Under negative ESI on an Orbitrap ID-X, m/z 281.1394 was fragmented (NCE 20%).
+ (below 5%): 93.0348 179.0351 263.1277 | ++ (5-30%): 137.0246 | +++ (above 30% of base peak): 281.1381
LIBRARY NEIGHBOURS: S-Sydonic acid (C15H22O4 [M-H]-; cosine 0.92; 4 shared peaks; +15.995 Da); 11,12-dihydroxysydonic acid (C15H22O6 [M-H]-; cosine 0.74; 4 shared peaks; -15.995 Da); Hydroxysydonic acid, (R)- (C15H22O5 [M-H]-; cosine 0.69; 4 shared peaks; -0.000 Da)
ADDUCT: [M-H]-
CANDIDATE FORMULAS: C15H22O5 (-0.2 ppm), C11H18F4N4 (-0.3 ppm), C13H24F2O2S (+0.6 ppm), C8H22N6O3S (-2.6 ppm), C9H23N4O4P (+3.5 ppm); 11 CHNOPSFCl formulas within 5 ppm
FORMULA: C15H22O5
FRAGMENTS: 137.0246 C7H5O3-
NP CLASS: Terpenoids / Sesquiterpenoids / Bisabolane sesquiterpenoids
SMILES: C(CCC(C)(O)c1ccc(C(=O)O)cc1O)C(C)CO
NAME: 12-Hydroxysydonic acid
MAIN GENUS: Penicillium
